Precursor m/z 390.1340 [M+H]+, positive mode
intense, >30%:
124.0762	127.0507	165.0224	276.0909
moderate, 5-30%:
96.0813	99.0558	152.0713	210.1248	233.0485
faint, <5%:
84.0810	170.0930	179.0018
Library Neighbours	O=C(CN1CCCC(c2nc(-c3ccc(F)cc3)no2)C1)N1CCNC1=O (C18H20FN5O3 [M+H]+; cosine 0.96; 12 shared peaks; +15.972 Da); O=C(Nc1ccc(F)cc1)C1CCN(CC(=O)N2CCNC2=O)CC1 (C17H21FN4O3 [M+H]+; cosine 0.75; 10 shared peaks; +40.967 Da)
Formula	C18H20ClN5O3
Precursor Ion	C18H21ClN5O3+
Fragments	276.0909 C14H15ClN3O+, 165.0224 C8H6ClN2+, 152.0713 C8H10NO2+, 127.0507 C5H7N2O2+, 124.0762 C7H10NO+
Smiles	O=C(CN1CCCC(c2nc(-c3ccc(Cl)cc3)no2)C1)N1CCNC1=O
Instrument	Bruker timsTOF Pro 2
Collision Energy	40 eV
Ccs	200.1
